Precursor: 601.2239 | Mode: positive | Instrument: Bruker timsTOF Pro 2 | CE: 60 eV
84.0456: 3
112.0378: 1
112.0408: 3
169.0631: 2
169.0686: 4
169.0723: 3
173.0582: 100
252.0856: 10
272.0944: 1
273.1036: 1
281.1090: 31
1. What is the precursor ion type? [2M+H]+
2. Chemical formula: C14H15F3N2O2
3. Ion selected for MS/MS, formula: C28H31F6N4O4+
4. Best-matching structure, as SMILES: Cc1cc(C(F)(F)F)ccc1CNC(=O)C1CNC(=O)C1
